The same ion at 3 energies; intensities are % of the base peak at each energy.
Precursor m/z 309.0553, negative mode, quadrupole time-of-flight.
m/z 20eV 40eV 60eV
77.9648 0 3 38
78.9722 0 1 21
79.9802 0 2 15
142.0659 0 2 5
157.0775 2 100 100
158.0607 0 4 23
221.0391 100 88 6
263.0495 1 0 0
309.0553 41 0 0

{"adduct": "[M-H]-", "fragments": "221.0391 C10H9N2O2S-; 79.9802 H2NO2S-; 78.9722 HNO2S-; 77.9648 NO2S-", "formula": "C13H14N2O5S", "smiles": "Cc1ccc(S(=O)(=O)NCC(O)C(=O)O)c2cccnc12"}
